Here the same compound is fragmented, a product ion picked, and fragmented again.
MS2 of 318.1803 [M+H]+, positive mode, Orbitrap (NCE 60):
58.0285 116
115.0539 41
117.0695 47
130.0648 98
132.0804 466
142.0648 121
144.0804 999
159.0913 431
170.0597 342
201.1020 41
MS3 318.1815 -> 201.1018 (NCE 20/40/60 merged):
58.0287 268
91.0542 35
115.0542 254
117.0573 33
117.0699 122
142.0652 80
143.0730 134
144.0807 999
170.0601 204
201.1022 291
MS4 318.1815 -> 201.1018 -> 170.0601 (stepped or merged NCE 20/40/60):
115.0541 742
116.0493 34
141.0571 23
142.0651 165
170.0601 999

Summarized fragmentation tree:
C17H24N3O3+ -(C5H11NO2)-> C12H13N2O+ -(CH5N)-> C11H8NO+
Identify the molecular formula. C17H23N3O3. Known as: Tert-butyl N-[2-(1H-indol-3-yl)-1-(methylcarbamoyl)ethyl]carbamate. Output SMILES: CNC(=O)C(Cc1c[nH]c2ccccc12)NC(=O)OC(C)(C)C.
